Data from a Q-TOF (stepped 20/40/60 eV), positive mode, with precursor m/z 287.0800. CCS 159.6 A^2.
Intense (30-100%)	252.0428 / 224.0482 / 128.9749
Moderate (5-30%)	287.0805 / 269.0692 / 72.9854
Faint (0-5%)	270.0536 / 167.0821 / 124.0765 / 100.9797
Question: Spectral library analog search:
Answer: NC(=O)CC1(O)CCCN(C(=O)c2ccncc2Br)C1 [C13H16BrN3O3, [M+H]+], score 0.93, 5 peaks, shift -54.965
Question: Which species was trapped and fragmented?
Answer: [M+H]+
Question: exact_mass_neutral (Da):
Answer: 286.0720
Question: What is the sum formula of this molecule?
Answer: C12H15ClN2O4
Question: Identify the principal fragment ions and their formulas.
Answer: 269.0692 C12H14ClN2O3+, 252.0428 C12H11ClNO3+, 224.0482 C11H11ClNO2+, 128.9749 C5H2ClO2+, 72.9854 C3H2Cl+
Question: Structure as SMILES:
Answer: NC(=O)CC1(O)CCCN(C(=O)c2ccc(Cl)o2)C1
